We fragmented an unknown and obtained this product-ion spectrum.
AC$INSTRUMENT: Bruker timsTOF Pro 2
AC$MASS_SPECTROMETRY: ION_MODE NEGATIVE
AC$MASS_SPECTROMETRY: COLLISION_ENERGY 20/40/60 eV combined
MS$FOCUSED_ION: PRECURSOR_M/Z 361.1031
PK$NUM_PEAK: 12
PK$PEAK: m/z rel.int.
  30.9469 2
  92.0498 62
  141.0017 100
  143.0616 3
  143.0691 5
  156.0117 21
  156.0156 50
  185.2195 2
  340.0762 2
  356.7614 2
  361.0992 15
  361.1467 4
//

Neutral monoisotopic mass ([M-H]-): 361.1031 + 1.0073 = 362.1104 Da
Candidates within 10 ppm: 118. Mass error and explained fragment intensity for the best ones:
C11H19N6O6P 0.0 ppm, 97%
C16H13F3N6O +0.2 ppm, 97%
C18H19FN2O3S +0.9 ppm, 95%
C10H15FN8O6 +1.4 ppm, 97%
C18H17ClF2N4 -1.7 ppm, 97%
Peak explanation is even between C18H19FN2O3S and C11H19N6O6P. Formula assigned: C18H19FN2O3S (+0.9 ppm, RDBE 10).
Explained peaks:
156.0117 C6H6NO2S-, loss of C12H12FNO
141.0017 C6H5O2S-, loss of C12H13FN2O
92.0498 C6H6N-, loss of C12H12FNO3S
Each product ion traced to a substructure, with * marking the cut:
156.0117 *N(*)S(=O)(=O)c1ccccc1
141.0017 *S(=O)(=O)c1ccccc1
92.0498 *Nc1ccccc1*
Conclusion: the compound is O=C(Nc1ccccc1F)C1CCN(S(=O)(=O)c2ccccc2)CC1, formula C18H19FN2O3S.
